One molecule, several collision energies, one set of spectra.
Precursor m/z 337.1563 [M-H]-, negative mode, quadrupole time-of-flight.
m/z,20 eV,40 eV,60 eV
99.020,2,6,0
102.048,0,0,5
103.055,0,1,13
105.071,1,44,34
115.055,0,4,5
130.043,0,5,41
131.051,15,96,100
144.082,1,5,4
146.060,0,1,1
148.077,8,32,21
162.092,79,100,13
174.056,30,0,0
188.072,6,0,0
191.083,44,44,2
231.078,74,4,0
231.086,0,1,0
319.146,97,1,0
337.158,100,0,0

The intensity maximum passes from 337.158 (C20H21N2O3-) at low energy to 131.051 (C9H7O-) at high energy.
Which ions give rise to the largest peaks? 319.146 C20H19N2O2-; 231.078 C12H11N2O3-; 191.083 C10H11N2O2-; 174.056 C10H8NO2-; 162.092 C10H12NO-; 148.077 C9H10NO-; 131.051 C9H7O-; 130.043 C9H6O-. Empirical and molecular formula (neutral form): C20H22N2O3. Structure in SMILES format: c12cccc(O)c1CCC2NC(=O)NCC1(O)Cc2ccccc2C1.
